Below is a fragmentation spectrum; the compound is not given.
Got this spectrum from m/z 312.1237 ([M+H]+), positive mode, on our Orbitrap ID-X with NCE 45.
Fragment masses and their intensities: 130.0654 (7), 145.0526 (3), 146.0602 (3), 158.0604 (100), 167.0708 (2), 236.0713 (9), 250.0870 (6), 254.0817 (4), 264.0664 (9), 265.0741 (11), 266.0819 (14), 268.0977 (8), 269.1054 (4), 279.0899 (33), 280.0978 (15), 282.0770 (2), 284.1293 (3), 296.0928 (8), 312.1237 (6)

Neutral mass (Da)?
311.1158
Which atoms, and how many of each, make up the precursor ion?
C18H18NO4+
Annotated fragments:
280.0978 C17H14NO3+; 279.0899 C17H13NO3+; 266.0819 C16H12NO3+; 265.0741 C16H11NO3+; 158.0604 C10H8NO+
Note: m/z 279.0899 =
C17H13NO3+
In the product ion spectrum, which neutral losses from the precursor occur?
CH4O (methanol) to 280.0978
What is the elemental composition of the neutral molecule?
C18H17NO4
RDB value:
11
Name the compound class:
Indoles and derivatives / Indolines
What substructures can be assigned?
lactam, methoxy, benzene ring
SMILES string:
COc1cc(OC)c(C=C2C(=O)Nc3ccccc32)c(OC)c1
